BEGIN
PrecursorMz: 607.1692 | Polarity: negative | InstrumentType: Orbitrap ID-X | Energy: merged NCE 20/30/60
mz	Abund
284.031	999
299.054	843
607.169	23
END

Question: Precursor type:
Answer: [M-H]-
Question: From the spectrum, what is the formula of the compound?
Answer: C28H32O15
Question: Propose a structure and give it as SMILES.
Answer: COc1cc(-c2cc(=O)c3c(O)cc(OC4OC(CO)C(O)C(O)C4OC4OC(C)C(O)C(O)C4O)cc3o2)ccc1O
Question: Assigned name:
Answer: 7-O-[alpha-L-rhamnosyl-(1->2)-beta-D-glucosyl]chrysoeriol
Question: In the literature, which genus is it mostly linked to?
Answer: Morinda
